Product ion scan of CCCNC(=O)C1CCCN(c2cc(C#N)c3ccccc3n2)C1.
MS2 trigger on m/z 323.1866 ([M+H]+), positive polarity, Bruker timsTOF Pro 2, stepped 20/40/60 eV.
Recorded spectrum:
[67.055:0.05], [94.066:0.08], [95.050:0.04], [153.046:0.24], [154.124:0.05], [170.072:0.03], [171.056:0.15], [181.077:0.02], [182.072:0.10], [194.072:0.06]
[196.087:0.05], [207.079:0.03], [208.088:0.16], [212.108:0.02], [236.119:0.20], [246.103:0.08], [263.130:0.03], [264.114:0.27], [305.176:0.05], [323.187:1.00]
